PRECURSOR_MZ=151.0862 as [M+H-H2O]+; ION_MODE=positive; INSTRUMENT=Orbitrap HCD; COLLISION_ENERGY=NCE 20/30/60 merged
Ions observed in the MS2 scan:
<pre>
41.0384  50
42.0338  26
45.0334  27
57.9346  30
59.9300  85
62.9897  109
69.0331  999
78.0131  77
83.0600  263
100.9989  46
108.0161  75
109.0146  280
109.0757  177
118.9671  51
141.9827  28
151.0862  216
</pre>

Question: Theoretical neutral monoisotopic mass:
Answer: 168.0899
Question: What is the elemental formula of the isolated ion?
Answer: C8H11N2O+
Question: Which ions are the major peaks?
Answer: 109.0757 C6H9N2+; 83.0600 C4H7N2+; 69.0331 C4H5O+; 41.0384 C3H5+
Question: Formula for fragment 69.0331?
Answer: C4H5O+
Question: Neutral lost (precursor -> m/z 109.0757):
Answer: C2H2O
Question: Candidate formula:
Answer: C8H12N2O2
Question: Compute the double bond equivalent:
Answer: 4
Question: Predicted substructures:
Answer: carboxylic acid; pyrazole
Question: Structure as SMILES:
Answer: Cc1ccn(CC(C)C(=O)O)n1
